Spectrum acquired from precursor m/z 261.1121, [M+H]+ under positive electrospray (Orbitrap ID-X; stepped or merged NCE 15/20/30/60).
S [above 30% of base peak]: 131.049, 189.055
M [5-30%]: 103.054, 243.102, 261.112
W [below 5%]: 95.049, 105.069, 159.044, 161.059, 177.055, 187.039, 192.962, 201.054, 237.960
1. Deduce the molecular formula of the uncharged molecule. C15H16O4
2. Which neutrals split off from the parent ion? H2O (water) to 243.102
3. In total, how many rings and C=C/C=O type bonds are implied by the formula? 8
4. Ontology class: Phenylpropanoids and polyketides > Coumarins and derivatives
5. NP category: Shikimates and Phenylpropanoids / Coumarins / Simple coumarins
6. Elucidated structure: C(C(=O)C(C)C)c1c(OC)ccc2ccc(=O)oc12
7. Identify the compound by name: Isomeranzin
8. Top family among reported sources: Rutaceae
